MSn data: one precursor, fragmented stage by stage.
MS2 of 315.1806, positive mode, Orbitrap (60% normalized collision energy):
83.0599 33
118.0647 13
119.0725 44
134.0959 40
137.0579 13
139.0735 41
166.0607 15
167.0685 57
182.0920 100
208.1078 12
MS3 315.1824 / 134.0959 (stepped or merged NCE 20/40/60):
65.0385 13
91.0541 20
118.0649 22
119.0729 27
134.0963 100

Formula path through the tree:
C17H23N4O2+, minus C8H11N3O2 gives C9H12N+
What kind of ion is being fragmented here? [M+H]+. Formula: C17H22N4O2. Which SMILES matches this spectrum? COc1cc(OC)nc(N2CCN(c3cccc(C)c3)CC2)n1.
